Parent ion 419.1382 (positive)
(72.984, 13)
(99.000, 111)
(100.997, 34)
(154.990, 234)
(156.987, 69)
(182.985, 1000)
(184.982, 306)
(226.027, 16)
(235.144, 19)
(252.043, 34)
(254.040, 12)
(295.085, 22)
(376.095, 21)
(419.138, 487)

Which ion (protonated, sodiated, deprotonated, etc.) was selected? [M+H]+
What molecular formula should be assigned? C21H23ClN2O5
Moieties: amide, methoxy, tertiary amine, benzene ring, piperazine, aryl chloride
SMILES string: c1(OCCN2CCN(C(=O)c3cc(Cl)c4c(c3)OCO4)CC2)ccc(OC)cc1
Instrument: Bruker timsTOF Pro 2
CE: stepped 20/40/60 eV
Collision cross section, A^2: 208.8
